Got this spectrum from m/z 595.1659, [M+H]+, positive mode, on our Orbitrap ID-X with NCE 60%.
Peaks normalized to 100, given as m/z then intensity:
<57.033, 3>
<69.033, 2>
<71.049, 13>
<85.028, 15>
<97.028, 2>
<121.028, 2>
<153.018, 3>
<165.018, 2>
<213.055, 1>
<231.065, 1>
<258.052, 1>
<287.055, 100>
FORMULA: C27H30O15
SMILES: CC1OC(OCC2OC(Oc3c(-c4ccc(O)cc4)oc4cc(O)cc(O)c4c3=O)C(O)C(O)C2O)C(O)C(O)C1O
REPORTED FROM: Ginkgo biloba, Camellia sinensis, among others
